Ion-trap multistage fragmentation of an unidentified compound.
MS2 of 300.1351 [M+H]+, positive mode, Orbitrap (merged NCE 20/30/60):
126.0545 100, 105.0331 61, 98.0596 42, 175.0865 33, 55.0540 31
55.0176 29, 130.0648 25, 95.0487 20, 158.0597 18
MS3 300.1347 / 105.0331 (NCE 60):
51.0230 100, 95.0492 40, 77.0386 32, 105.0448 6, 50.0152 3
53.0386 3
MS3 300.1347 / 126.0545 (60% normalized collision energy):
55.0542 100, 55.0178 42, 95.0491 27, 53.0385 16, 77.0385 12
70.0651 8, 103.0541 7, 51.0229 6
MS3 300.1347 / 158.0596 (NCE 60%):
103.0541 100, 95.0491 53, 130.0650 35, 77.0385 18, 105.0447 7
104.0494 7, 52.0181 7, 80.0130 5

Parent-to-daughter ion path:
C16H18N3O3+, minus C10H10N2O gives C6H8NO2+
C16H18N3O3+, minus C6H10N2O2 gives C10H8NO+
What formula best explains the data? C16H17N3O3. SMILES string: Cc1noc(-c2ccccc2)c1NC(=O)C1CCNC(=O)C1.
